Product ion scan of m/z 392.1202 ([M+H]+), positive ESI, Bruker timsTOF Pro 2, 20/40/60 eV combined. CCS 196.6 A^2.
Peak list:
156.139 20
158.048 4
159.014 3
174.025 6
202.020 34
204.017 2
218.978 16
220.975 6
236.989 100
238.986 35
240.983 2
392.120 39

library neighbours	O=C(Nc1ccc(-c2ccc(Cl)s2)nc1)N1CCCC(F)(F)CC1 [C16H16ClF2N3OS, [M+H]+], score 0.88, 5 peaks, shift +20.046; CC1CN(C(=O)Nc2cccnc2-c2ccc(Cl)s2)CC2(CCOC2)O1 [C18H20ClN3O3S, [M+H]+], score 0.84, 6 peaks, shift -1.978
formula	C19H22ClN3O2S
fragments	236.989 C10H6ClN2OS+, 218.978 C10H4ClN2S+, 174.025 C9H6N2S+, 156.139 C9H18NO+
smiles	O=C(Nc1cccnc1-c1ccc(Cl)s1)N1CCC(C2CCOCC2)C1
name	N-[2-(5-chlorothiophen-2-yl)pyridin-3-yl]-3-(oxan-4-yl)pyrrolidine-1-carboxamide
